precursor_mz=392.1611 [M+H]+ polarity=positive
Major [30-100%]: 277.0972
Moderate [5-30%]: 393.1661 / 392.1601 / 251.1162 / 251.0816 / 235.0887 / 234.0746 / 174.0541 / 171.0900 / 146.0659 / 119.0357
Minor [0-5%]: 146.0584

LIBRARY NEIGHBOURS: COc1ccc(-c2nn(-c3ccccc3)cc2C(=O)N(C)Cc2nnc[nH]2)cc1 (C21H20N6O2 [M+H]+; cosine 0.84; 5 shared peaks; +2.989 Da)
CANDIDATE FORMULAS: C17H24F3N3O2S (-0.8 ppm), C13H31FN3O3PS2 (+2.5 ppm), C14H25F4N3O3S (-3.7 ppm), C13H20F3N9S (+6.1 ppm), C14H22FN5O7 (+8.9 ppm); 112 CHNOPSFCl formulas within 10 ppm
FORMULA: C17H24F3N3O2S
SMILES: CC1CCC(N2CCN(S(=O)(=O)c3ccc(C(F)(F)F)nc3)CC2)CC1
INSTRUMENT: Bruker timsTOF Pro 2
COLLISION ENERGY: stepped 20/40/60 eV
CCS: 201.3
